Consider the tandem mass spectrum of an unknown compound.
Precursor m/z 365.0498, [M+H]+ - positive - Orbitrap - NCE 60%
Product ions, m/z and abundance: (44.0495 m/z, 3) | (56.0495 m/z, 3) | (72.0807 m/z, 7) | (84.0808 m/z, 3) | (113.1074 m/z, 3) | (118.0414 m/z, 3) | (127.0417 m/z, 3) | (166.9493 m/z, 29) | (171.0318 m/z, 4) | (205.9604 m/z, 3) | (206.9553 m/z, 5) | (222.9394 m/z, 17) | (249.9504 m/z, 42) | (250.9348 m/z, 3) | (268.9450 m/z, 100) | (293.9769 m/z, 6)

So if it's [M+H]+, the molecule itself is 365.0498 - 1.0073 = 364.0425 Da.
The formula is C16H17BrN2O3 (+0.7 ppm, RDBE 9).
The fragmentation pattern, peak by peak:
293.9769 C12H9BrNO3+, loss of C4H9N
250.9348 C10H4BrO3+, loss of C6H14N2
249.9504 C10H5BrNO2+, loss of C6H13NO
222.9394 C9H4BrO2+, loss of C7H14N2O
171.0318 C10H5NO2+, loss of C6H13BrNO
84.0808 C5H10N+, loss of C11H8BrNO3
72.0807 C4H10N+, loss of C12H8BrNO3
56.0495 C3H6N+, loss of C13H12BrNO3
44.0495 C2H6N+, loss of C14H12BrNO3
Structural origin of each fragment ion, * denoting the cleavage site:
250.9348 *C(=O)c1cc2cc(Br)ccc2oc1=O
222.9394 *c1cc2cc(Br)ccc2oc1=O
Structure: CCN1CCN(C(=O)c2cc3cc(Br)ccc3oc2=O)CC1 (C16H17BrN2O3).
